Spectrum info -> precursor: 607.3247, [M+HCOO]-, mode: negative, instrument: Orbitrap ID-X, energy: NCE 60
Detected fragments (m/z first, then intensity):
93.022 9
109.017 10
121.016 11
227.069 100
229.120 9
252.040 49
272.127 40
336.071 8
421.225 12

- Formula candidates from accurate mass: C27H47FN2O9 (-0.1 ppm), C31H42N6O4 (-0.5 ppm), C19H45F2N10O5P (-2.7 ppm), C22H50N4O10S (+3.1 ppm), C25H47ClN6O6 (+3.4 ppm); 123 CHNOPSFCl formulas within 5 ppm
- Formula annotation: C31H42N6O4
- Fragment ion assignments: 421.225 C24H29N4O3-, 252.040 C13H6N3O3-
- Structure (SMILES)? CCN1C(C)(C)CC(Oc2ccc(C(=O)Nc3ccc(NC(=O)Nc4cc(C(C)(C)C)on4)cc3)nc2)CC1(C)C
